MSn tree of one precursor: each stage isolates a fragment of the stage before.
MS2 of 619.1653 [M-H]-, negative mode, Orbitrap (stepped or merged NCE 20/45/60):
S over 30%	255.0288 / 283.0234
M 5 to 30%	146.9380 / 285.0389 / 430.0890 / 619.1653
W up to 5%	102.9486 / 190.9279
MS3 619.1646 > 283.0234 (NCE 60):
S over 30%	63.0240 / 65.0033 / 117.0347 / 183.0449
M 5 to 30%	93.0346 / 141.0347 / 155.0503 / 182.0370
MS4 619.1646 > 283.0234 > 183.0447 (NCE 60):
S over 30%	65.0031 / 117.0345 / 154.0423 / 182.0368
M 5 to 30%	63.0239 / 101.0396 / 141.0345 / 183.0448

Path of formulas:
C29H31O15- -(C14H24O9)-> C15H7O6-
formula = C29H32O15
np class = Shikimates and Phenylpropanoids / Flavonoids
smiles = CC1OC(Oc2c(-c3ccc(O)cc3)oc3cc(OC4OC(C)C(O)C(O)C4O)cc(O)c3c2=O)C(O)C(OC(C)=O)C1O
